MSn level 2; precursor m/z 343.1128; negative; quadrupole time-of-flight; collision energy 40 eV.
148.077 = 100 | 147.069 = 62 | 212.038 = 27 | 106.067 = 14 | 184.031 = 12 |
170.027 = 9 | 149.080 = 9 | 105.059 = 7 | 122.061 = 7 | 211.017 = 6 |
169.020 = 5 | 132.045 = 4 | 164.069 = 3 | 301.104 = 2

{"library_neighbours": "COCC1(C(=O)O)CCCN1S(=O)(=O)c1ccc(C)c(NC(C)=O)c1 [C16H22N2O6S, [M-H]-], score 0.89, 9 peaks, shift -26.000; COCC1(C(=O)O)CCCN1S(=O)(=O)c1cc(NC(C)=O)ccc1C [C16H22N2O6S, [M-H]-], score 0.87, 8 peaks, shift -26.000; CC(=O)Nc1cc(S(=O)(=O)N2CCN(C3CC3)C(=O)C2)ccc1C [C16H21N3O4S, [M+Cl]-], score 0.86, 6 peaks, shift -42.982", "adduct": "[M-H]-", "formula": "C18H20N2O3S", "fragments": "212.038 C9H10NO3S-; 211.017 C8H7N2O3S-; 184.031 C7H8N2O2S-; 170.027 C7H8NO2S-; 148.077 C9H10NO-; 147.069 C9H9NO-; 106.067 C7H8N-; 105.059 C7H7N-", "groups": "amide; sulfonamide; benzene ring", "smiles": "CC(=O)Nc1cc(S(=O)(=O)NC2CC2c2ccccc2)ccc1C"}
